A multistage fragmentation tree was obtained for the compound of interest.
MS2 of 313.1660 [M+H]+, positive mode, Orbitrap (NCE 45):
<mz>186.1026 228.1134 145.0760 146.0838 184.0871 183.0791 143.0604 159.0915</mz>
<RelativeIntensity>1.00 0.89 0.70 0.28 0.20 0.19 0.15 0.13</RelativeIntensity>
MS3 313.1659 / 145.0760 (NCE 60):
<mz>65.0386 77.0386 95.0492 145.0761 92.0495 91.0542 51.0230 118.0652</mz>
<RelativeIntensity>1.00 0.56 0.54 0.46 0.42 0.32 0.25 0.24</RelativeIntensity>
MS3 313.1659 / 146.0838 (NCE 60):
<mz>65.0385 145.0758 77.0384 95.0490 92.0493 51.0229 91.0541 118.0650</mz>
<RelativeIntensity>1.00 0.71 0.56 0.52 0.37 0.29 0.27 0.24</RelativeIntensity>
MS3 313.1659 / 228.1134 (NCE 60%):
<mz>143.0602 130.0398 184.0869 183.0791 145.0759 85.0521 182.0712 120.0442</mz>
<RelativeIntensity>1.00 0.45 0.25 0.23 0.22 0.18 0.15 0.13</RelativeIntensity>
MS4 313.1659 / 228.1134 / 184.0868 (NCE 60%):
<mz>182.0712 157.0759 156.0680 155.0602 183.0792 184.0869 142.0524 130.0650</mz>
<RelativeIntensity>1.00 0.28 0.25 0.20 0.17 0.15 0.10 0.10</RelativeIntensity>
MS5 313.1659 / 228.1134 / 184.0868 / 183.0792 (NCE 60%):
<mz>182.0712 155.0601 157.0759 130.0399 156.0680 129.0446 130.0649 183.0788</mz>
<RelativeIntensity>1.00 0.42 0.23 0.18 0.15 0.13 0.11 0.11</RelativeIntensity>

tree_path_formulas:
C17H21N4O2+, minus C8H12N2O2 gives C9H9N2+
C17H21N4O2+, minus C4H7NO gives C13H14N3O+, minus C2H4O gives C11H10N3+, minus H gives C11H9N3+
1. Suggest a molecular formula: C17H20N4O2
2. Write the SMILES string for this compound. C1C(C(=O)NC2CC2)OCCN1c1nc2ccccc2nc1C
